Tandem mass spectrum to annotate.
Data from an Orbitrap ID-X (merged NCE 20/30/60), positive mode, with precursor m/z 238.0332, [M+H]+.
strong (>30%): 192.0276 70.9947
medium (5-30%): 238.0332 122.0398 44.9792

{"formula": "C11H8FNO2S", "groups": "carboxylic acid, benzene ring, thiazole, aryl fluoride", "smiles": "O=C(O)Cc1csc(-c2ccccc2F)n1"}
